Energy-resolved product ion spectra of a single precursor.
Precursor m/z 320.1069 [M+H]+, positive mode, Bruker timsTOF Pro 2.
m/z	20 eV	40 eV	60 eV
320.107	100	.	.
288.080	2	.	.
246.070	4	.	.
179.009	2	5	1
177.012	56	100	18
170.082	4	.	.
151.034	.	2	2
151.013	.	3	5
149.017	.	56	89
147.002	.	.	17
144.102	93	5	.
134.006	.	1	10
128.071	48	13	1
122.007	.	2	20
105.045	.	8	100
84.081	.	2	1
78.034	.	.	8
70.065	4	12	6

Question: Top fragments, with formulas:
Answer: 177.012 C8H5N2OS+; 149.017 C7H5N2S+; 147.002 C7H3N2S+; 144.102 C7H14NO2+; 128.071 C6H10NO2+; 70.065 C4H8N+
Question: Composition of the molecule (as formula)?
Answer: C15H17N3O3S
Question: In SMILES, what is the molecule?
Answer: C(=O)(c1sc2ncccc2c1N)N1CCCC1CC(=O)OC
